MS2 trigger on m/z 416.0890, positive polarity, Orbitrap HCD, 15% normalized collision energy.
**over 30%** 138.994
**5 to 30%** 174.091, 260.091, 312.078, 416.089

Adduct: [M+H]+
Neutral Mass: 415.0823
Candidate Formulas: C21H18ClNO6 (-1.3 ppm), C16H27Cl2NO3S2 (+1.9 ppm), C12H11F6N7O3 (-2.5 ppm); 114 CHNOPSFCl formulas within 5 ppm
Formula: C21H18ClNO6
Fragments: 312.078 C18H15ClNO2+; 260.091 C14H14NO4+; 174.091 C11H12NO+; 138.994 C7H4ClO+
Class: Indoles and derivatives / Benzoylindoles
Smiles: c1cc(OC)cc2c(CC(=O)OCC(=O)O)c(C)n(C(=O)c3ccc(Cl)cc3)c12
Name: acemetacin
